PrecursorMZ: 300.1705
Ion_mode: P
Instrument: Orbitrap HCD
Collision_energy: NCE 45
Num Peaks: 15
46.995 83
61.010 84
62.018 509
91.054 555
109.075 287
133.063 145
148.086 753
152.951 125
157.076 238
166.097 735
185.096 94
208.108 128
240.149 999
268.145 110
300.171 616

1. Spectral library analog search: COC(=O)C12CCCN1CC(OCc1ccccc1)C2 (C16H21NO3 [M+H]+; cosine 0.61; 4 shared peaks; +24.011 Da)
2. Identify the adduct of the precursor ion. [M+H]+
3. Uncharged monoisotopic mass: 299.1634
4. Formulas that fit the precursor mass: C17H21N3O2 (-0.5 ppm), C9H25N5O4S (+1.7 ppm), C14H22FN3O3 (-4.3 ppm); 12 CHNOPSFCl formulas within 5 ppm
5. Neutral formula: C17H21N3O2
6. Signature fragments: 91.054 = benzyl/tropylium
7. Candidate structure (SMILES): COC(=O)C1CCc2nnc(Cc3ccccc3C)n2CC1
